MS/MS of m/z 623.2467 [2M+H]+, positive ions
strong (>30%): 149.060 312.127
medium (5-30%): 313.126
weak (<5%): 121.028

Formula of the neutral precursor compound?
C15H21NO4S
Structure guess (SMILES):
C1CCC(S(C)(=O)=O)CN1C(=O)c1cccc(OCC)c1
Which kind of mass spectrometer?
Bruker timsTOF Pro 2
Which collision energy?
40 eV
CCS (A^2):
235.7
